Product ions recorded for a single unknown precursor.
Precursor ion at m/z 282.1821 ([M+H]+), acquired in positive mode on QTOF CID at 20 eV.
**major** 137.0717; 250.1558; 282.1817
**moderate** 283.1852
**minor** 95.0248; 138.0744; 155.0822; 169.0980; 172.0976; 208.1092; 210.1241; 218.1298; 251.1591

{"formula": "C14H23N3O3", "name": "4-[(2S,4R)-4-methoxy-2-(methoxymethyl)pyrrolidine-1-carbonyl]-1-(propan-2-yl)-1H-imidazole", "smiles": "COCC1CC(OC)CN1C(=O)c1cn(C(C)C)cn1"}
